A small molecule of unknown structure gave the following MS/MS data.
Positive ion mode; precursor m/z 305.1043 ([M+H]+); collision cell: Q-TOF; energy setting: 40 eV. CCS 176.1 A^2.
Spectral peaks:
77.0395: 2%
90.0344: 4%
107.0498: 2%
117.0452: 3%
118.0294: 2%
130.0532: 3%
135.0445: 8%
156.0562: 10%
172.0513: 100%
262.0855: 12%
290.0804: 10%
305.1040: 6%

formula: C17H12N4O2
smiles: COc1ccc(-c2nc(-c3ccc4nccnc4c3)no2)cc1
